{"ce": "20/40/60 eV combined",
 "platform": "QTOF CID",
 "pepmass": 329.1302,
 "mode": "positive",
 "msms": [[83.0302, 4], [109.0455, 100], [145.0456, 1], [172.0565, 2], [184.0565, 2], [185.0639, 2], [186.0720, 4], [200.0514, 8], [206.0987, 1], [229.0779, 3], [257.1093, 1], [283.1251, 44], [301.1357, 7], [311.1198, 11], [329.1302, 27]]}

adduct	[M+H]+
neutral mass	328.1223
candidate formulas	C18H17FN2O3 (+1.8 ppm), C15H21ClF4O (+3.7 ppm), C14H26Cl2O4 (+6.4 ppm), C26H16 (-6.9 ppm), C15H21FN2O3S (-8.4 ppm); 60 CHNOPSFCl formulas within 10 ppm
formula	C18H17FN2O3
fragments	311.1198 C18H16FN2O2+, 283.1251 C17H16FN2O+, 109.0455 C7H6F+
neutral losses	H2O (water) to 311.1198; CH2O2 (formic acid (or H2O + CO)) to 283.1251
diagnostic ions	109.0455 = fluorobenzyl
rdbe	11
groups	carboxylic acid, amide, benzene ring, pyridine, aryl fluoride
smiles	O=C(O)c1ccnc(C(=O)N(Cc2ccc(F)cc2)CC2CC2)c1
name	2-[(cyclopropylmethyl)[(4-fluorophenyl)methyl]carbamoyl]pyridine-4-carboxylic acid
